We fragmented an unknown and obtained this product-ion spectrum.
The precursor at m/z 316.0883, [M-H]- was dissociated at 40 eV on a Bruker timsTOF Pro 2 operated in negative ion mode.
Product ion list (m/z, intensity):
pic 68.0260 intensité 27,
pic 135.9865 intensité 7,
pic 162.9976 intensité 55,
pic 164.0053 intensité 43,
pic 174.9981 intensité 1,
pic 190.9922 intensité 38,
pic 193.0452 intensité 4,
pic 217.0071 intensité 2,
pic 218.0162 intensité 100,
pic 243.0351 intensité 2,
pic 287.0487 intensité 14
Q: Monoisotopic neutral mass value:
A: 317.0946
Q: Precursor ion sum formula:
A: C14H14N5O2S-
Q: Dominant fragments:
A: 190.9922 C8H3N2O2S-; 162.9976 C7H3N2OS-; 68.0260 C2H2N3-
Q: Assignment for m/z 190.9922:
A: C8H3N2O2S-
Q: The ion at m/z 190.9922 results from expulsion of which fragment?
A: C6H11N3
Q: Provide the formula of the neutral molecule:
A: C14H15N5O2S
Q: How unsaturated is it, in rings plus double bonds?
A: 10
Q: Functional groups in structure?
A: amide, benzene ring, thiazole
Q: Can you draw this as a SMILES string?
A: n1cncn1CCC(=O)Nc1nc2ccc(OCC)cc2s1
Q: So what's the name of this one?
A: N-(6-ethoxy-1,3-benzothiazol-2-yl)-3-(1H-1,2,4-triazol-1-yl)propanamide
